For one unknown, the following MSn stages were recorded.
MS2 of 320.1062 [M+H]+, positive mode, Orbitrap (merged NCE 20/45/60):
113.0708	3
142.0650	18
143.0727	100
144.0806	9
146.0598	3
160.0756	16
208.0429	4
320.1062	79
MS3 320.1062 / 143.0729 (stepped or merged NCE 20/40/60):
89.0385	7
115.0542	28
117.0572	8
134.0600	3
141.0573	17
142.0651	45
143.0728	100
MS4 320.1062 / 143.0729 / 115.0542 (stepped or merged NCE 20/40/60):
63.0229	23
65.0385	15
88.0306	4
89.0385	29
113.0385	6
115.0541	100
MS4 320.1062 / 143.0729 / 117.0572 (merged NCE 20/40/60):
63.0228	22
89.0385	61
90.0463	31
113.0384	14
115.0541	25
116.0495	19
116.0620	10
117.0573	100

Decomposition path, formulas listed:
C15H18N3O3S+, minus C5H9N2O3S gives C10H9N+, minus CH2N gives C9H7+
C15H18N3O3S+, minus C5H9N2O3S gives C10H9N+, minus C2H2 gives C8H7N+
- Molecular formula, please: C15H17N3O3S
- Give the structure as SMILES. Cc1ccc(S(=O)(=O)N(C)C2CCNC2=O)c2cccnc12
- Common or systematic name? N,8-dimethyl-N-(2-oxopyrrolidin-3-yl)quinoline-5-sulfonamide
